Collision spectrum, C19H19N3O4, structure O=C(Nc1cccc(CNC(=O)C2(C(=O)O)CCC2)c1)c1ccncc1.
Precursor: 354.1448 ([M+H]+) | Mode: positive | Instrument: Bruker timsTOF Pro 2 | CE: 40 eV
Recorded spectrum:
- strong, > 30 %: 211.087 [C13H11N2O+],183.068 [C12H9NO+]
- medium, 5–30 %: 184.076 [C12H10NO+],106.029 [C6H4NO+],182.060 [C12H8NO+],193.076 [C13H9N2+]
- weak, ≤ 5 %: 132.045 [C8H6NO+],168.081 [C12H10N+],156.081 [C11H10N+],210.079,196.063,107.049
CCS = 175.4
